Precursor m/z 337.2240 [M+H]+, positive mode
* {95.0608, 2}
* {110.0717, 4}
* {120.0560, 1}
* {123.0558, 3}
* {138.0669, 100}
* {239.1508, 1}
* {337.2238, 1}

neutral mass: 336.2161
candidate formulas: C10H28N10OS (-0.3 ppm), C17H28N4O3 (+1.7 ppm), C15H30F2N4S (+2.4 ppm), C17H36O2S2 (+3.1 ppm); 19 CHNOPSFCl formulas within 10 ppm
formula: C17H28N4O3
precursor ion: C17H29N4O3+
smiles: c1(C(=O)NC2(C)CCOCC2)nn(C)cc1CN1CCC(OC)C1
name: 4-[(3-methoxypyrrolidin-1-yl)methyl]-1-methyl-N-(4-methyloxan-4-yl)-1H-pyrazole-3-carboxamide
instrument: Bruker timsTOF Pro 2
collision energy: 40 eV
ccs: 185.4
